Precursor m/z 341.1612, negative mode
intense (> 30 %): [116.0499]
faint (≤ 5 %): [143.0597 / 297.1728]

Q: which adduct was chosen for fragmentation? [M-H]-. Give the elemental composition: C18H22N4O3. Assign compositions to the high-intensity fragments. 297.1728 C17H21N4O-. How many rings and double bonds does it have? 10. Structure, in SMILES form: NCCC1CCCCN1C(=O)c1cc(C(=O)O)n(-c2ccccc2)n1. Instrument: Bruker timsTOF Pro 2. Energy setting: stepped 20/40/60 eV. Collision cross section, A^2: 275.3.
